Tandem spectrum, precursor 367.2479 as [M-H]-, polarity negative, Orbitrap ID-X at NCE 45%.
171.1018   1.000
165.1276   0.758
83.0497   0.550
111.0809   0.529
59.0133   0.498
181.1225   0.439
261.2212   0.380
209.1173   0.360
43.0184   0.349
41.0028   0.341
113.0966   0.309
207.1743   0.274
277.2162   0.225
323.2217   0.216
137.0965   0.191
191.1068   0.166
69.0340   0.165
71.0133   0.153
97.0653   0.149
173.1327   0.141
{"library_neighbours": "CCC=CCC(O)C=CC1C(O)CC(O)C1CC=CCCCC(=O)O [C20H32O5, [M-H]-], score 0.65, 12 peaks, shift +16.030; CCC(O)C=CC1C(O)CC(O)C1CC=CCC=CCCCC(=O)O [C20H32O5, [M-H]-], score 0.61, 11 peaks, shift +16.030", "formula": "C21H36O5", "precursor_ion": "C21H35O5-", "fragments": "261.2212 C18H29O-, 209.1173 C12H17O3-, 181.1225 C11H17O2-, 171.1018 C9H15O3-, 165.1276 C11H17O-, 111.0809 C7H11O-, 83.0497 C5H7O-, 59.0133 C2H3O2-", "name": "Carboprost", "smiles": "CCCCCC(C)(O)C=CC1C(O)CC(O)C1CC=CCCCC(=O)O"}
